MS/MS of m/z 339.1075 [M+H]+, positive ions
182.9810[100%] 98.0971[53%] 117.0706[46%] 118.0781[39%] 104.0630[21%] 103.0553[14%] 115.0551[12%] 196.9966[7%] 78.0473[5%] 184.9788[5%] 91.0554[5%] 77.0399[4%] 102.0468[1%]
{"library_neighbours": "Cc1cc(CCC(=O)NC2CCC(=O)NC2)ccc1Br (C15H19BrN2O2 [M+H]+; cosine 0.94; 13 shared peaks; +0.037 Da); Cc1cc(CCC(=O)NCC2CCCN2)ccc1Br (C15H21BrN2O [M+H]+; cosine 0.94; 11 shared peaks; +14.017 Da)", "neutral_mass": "338.0994", "formula": "C16H23BrN2O", "diagnostic_ions": "91.0554 = benzyl/tropylium, 77.0399 = phenyl", "groups": "amide; primary amine; benzene ring; piperidine; aryl bromide", "name": "1-(4-amino-2-methylpiperidin-1-yl)-3-(4-bromo-3-methylphenyl)propan-1-one", "smiles": "Cc1cc(CCC(=O)N2CCC(N)CC2C)ccc1Br", "instrument": "Bruker timsTOF Pro 2", "collision_energy": "60 eV", "ccs": "172.7"}
